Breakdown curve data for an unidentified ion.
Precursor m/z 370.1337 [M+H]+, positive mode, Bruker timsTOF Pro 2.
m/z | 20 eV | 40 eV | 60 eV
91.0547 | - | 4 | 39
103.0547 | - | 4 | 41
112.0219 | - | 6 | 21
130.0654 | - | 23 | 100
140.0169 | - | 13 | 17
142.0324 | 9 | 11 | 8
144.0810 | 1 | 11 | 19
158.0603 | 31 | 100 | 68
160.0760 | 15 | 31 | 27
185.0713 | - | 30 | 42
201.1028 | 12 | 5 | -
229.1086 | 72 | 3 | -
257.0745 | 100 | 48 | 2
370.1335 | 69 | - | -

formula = C18H19N5O2S
smiles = Cc1ccc(-n2cc(C(=O)N3CCOCC3c3nc(C)cs3)nn2)cc1
